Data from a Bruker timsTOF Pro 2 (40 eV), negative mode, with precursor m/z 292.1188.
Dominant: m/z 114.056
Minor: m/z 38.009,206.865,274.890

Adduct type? [M-H]-. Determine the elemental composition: C15H19NO5. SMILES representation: COc1cccc(OC)c1CC(=O)N1CCCC1C(=O)O.
